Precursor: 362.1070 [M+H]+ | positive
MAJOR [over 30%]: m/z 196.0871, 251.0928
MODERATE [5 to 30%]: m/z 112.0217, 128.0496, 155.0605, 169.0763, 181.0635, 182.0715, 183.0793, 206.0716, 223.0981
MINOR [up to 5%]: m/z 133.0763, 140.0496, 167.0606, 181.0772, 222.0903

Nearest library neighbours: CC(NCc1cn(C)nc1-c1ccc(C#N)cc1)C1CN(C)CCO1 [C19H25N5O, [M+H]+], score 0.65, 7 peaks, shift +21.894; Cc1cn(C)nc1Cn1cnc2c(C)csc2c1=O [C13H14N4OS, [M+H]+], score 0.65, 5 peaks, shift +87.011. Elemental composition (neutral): C19H15N5OS. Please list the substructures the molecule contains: lactam; benzene ring; pyridine; thiophene; pyrazole. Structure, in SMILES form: Cc1nn(-c2ccccc2)c2nc3c(cc12)C(=O)NC(c1cccs1)N3. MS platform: Orbitrap ID-X. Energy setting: NCE 60.
